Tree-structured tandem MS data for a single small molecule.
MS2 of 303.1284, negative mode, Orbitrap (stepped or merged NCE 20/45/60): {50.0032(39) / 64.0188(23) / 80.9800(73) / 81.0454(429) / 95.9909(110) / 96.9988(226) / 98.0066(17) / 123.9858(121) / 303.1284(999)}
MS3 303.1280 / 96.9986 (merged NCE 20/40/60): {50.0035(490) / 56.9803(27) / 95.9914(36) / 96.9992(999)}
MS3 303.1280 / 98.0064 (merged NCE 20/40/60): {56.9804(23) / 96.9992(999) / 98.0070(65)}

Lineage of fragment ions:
C15H19N4OS-, minus C11H16N3O gives C4H3NS-
C15H19N4OS-, minus C11H15N3O gives C4H4NS-
{"adduct": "[M-H]-", "formula": "C15H20N4OS", "smiles": "n1(CC2CCN(C(=O)Nc3cccs3)CC2)ccnc1C"}
